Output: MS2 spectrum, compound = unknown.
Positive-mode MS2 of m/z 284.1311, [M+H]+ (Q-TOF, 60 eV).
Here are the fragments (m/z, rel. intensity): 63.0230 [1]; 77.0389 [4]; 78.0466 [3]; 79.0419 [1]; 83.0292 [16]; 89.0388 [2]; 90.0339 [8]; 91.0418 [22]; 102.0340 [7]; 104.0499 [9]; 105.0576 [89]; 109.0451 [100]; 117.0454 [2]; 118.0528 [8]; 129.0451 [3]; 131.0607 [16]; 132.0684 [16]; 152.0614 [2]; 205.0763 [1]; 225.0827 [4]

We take [M+H]+, so the intact neutral weighs 284.1311 - 1.0073 = 283.1238 Da.
Mass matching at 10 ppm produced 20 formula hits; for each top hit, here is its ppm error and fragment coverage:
C15H14FN5 +1.8 ppm, 100%
C12H15F2N5O -2.3 ppm, 100%
C14H19ClFN3 -4.7 ppm, 97%
Tie-break: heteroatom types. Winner C15H14FN5 (+1.8 ppm, RDBE 11); runner-up C12H15F2N5O needs more element kinds.
Reading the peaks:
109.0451 C7H6F+, loss of C8H9N5; fluorobenzyl
104.0499 C7H6N+, loss of C8H9FN4
102.0340 C7H4N+, loss of C8H11FN4
90.0339 C6H4N+, loss of C9H11FN4
77.0389 C6H5+, loss of C9H10FN5; phenyl
Likely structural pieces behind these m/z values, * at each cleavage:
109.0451 *Cc1ccccc1F
90.0339 *Nc1cccc(*)c1
Identified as Cn1nnnc1-c1cccc(NCc2ccccc2F)c1 (molecular formula C15H14FN5).
Alternative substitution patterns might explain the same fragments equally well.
